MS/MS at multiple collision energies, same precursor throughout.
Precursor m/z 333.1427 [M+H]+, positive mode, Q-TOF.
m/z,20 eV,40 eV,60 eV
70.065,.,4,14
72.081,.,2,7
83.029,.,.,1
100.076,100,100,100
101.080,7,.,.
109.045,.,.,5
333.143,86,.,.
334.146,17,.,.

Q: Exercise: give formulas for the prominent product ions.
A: 100.076 C5H10NO+; 70.065 C4H8N+
Q: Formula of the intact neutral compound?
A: C15H19F3N2O3
Q: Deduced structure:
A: CN(Cc1ccccc1OC(F)(F)F)C(=O)CN1CCOCC1
